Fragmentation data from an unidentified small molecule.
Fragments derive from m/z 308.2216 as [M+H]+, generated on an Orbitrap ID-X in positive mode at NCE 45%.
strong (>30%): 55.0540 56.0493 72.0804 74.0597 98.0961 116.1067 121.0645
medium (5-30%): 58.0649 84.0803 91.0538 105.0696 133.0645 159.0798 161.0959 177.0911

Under [M+H]+, neutral M equals 308.2216 - 1.0073 = 307.2143 Da.
Against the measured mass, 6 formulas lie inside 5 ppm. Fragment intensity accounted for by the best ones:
C18H29NO3 -1.4 ppm, 94%
C13H30ClN5O +1.4 ppm, 80%
C12H30N5O2P +2.0 ppm, 80%
C11H29N7OS -3.6 ppm, 80%
The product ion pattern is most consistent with C18H29NO3 (mass error -1.4 ppm, RDBE 5).
Annotated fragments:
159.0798 C11H11O+, loss of C7H19NO2
133.0645 C9H9O+, loss of C9H21NO2
121.0645 C8H9O+, loss of C10H21NO2
116.1067 C6H14NO+, loss of C12H16O2
98.0961 C6H12N+, loss of C12H18O3
74.0597 C3H8NO+, loss of C15H22O2
72.0804 C4H10N+, loss of C14H20O3
56.0493 C3H6N+, loss of C15H24O3
55.0540 C4H7+, loss of C14H23NO3
Matched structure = Levobetaxolol, C18H29NO3, CC(C)NCC(O)COc1ccc(CCOCC2CC2)cc1
Compound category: Benzenoids > Phenols > Tyrosols and derivatives
